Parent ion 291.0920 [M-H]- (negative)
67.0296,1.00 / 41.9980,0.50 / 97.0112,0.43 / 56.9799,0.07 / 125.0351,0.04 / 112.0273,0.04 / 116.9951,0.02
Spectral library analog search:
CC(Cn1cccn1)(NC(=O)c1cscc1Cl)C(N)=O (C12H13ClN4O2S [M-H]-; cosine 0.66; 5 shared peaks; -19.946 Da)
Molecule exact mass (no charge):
292.0994
Possible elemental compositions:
C13H16N4O2S (-0.4 ppm), C11H10F2N8 (-1.3 ppm), C8H19F3N4S2 (-3.6 ppm), C10H17FN4O3S (-4.3 ppm), C15H17ClN2O2 (+4.9 ppm); 21 CHNOPSFCl formulas within 5 ppm
Formula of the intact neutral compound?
C13H16N4O2S
Report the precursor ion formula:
C13H15N4O2S-
Top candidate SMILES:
Cc1csc(C(=O)NC(C)(Cn2cccn2)C(N)=O)c1
Instrument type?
Orbitrap ID-X
Collision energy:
NCE 60%
